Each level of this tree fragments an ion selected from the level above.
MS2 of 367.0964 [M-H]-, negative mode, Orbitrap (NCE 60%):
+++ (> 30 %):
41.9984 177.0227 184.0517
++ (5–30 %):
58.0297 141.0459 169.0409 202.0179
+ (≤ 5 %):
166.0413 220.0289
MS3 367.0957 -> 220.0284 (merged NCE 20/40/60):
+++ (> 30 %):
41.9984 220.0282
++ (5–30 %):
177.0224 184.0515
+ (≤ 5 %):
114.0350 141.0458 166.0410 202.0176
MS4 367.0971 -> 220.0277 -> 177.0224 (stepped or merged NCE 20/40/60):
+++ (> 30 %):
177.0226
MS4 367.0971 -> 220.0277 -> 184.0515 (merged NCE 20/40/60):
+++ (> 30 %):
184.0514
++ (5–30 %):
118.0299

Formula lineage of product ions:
C19H16ClN4O2- -(C9H9NO)-> C10H7ClN3O- -(CHNO)-> C9H6ClN2-
C19H16ClN4O2- -(C9H9NO)-> C10H7ClN3O- -(ClH)-> C10H6N3O-
1. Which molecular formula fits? C19H17ClN4O2
2. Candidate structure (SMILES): NC(=O)CC(NC(=O)c1cn[nH]c1-c1ccccc1Cl)c1ccccc1
